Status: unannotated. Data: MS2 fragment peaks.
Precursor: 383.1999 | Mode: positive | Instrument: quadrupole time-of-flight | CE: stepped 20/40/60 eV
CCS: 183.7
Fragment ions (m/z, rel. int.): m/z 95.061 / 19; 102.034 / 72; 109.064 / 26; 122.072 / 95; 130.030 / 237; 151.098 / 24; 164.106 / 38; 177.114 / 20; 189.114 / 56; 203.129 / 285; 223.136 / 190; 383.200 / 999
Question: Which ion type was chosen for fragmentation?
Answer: [M+H]+
Question: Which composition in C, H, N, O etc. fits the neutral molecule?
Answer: C20H23FN6O
Question: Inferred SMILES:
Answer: CN(CC1CC(F)CN1c1ccnc(N(C)C)n1)C(=O)c1cccc(C#N)c1
